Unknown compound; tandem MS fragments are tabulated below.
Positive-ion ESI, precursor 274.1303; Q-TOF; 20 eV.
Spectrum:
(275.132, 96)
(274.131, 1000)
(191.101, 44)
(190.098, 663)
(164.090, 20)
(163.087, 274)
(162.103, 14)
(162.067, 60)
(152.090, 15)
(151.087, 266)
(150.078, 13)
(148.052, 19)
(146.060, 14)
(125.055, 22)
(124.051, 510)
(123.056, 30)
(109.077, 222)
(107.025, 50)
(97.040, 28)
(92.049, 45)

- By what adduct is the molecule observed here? [M+H]+
- What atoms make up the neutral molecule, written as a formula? C13H15N5O2
- Identify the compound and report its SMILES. n1cncc(C(=O)NC(C)(c2noc(C)n2)C2CC2)c1
- Which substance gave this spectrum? N-[1-cyclopropyl-1-(5-methyl-1,2,4-oxadiazol-3-yl)ethyl]pyrimidine-5-carboxamide
